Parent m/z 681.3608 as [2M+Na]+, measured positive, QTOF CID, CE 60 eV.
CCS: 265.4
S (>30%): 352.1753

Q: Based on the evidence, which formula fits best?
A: C17H23N5O2
